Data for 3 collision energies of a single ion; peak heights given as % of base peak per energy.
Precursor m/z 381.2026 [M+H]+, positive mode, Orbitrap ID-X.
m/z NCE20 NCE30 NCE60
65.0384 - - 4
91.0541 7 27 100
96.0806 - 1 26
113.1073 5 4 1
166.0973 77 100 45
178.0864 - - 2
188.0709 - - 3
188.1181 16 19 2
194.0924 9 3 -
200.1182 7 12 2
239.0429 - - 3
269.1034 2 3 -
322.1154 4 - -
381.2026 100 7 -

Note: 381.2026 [C20H25N6O2+] is the top peak at low CE, replaced by 91.0541 [C7H7+] once the energy is high.
fragments	200.1182 C12H14N3+, 188.1181 C11H14N3+, 166.0973 C8H12N3O+, 91.0541 C7H7+
formula	C20H24N6O2
smiles	Cc1cc(NC(=O)Cn2nc3n(c2=O)CCCCC3)n(Cc2ccccc2)n1
